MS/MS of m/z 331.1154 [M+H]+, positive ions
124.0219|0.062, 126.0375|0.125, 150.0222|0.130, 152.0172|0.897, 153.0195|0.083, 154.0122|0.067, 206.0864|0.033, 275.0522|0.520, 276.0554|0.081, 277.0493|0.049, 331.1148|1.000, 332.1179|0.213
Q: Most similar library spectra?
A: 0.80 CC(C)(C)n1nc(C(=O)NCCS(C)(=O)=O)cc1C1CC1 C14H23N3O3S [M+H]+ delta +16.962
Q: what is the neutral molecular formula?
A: C14H22N2O3S2
Q: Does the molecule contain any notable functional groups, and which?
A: amide; sulfone; thiazole
Q: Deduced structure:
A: CC(C)(C)N(CCS(C)(=O)=O)C(=O)c1scnc1C1CC1
Q: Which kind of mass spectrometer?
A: Bruker timsTOF Pro 2
Q: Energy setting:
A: 20 eV
Q: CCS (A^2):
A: 169.9
